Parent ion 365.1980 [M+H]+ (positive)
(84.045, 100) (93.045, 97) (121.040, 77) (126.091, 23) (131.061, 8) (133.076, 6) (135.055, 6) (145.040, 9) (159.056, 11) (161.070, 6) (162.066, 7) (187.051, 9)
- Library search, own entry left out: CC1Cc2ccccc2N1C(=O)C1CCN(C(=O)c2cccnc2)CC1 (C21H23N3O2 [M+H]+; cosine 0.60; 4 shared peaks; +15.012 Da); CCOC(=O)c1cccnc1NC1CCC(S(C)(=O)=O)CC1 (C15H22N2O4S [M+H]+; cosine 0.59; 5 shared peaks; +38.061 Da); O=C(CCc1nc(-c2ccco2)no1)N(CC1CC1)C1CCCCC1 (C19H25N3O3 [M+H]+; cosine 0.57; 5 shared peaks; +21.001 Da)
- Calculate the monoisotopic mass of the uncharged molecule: 364.1899
- Provide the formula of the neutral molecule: C21H24N4O2
- Parent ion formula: C21H25N4O2+
- Any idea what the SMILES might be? CC(C)N1CC(Nc2ncccc2C(=O)N2CCc3ccccc32)CC1=O
- Instrument: Bruker timsTOF Pro 2
- Energy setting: 60 eV
- Collision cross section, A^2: 192.0
